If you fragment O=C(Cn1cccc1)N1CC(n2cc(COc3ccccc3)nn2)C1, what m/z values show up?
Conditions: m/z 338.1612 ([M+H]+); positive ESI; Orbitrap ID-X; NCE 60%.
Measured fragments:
80.049 999
106.065 188
117.057 139
118.065 104
94.065 82
79.054 77
145.076 70
133.076 69
53.038 69
91.054 66
92.049 55
130.065 51
68.049 50
96.044 47
115.054 45
56.049 44
132.080 41
65.038 37
95.049 36
82.065 36
